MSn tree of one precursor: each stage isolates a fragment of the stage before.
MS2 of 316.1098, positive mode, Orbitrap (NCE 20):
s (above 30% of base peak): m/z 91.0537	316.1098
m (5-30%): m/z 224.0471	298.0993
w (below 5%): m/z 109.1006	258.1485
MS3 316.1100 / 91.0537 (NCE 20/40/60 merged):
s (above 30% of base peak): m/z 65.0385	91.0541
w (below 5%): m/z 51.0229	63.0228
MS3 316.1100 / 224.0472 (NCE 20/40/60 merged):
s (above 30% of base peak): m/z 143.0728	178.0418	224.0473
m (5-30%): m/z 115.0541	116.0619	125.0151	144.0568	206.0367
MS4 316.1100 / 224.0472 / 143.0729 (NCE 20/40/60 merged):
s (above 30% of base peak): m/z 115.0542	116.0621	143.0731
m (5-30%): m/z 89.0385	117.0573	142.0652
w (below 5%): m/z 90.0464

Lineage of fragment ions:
C18H19ClNO2+, minus C11H12ClNO2 gives C7H7+
C18H19ClNO2+, minus C7H8 gives C11H11ClNO2+, minus CH2ClO2 gives C10H9N+
- Precursor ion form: [M+H]+
- Neutral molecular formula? C18H18ClNO2
- Structural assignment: O=C(O)C1CN(Cc2ccccc2)CC1c1ccc(Cl)cc1
